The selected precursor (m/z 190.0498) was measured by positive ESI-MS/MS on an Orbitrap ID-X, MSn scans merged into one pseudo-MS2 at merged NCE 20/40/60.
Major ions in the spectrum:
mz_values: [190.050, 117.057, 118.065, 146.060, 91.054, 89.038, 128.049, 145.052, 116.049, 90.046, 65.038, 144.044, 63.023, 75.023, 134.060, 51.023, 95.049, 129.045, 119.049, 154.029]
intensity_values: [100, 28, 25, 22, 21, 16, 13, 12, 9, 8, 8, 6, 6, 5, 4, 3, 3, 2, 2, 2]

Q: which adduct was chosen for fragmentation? [M+H]+
Ion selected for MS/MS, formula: C10H8NO3+
Peak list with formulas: 146.060 C9H8NO+, 145.052 C9H7NO+, 144.044 C9H6NO+, 128.049 C9H6N+, 118.065 C8H8N+, 117.057 C8H7N+, 116.049 C8H6N+
Formula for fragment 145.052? C9H7NO+
Which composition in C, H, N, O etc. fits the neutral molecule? C10H7NO3
Groups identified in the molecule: carboxylic acid, phenol, benzene ring, pyridine
Connectivity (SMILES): O=C(O)c1ccc(O)c2ncccc12
